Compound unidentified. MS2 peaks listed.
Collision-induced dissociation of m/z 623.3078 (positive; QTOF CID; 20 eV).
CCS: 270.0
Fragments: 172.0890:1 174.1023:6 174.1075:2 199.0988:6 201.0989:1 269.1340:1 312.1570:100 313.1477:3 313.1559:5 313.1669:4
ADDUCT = [2M+H]+
NEUTRAL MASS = 311.1495
PRECURSOR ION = C30H35N14O2+
FORMULA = C15H17N7O
RDBE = 11
GROUPS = aniline nitrogen, benzene ring
NAME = N-[(5-cyclopropyl-1,2,4-oxadiazol-3-yl)methyl]-4-methyl-3-(5-methyl-1H-1,2,3,4-tetrazol-1-yl)aniline
SMILES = o1nc(CNc2ccc(C)c(-n3nnnc3C)c2)nc1C1CC1
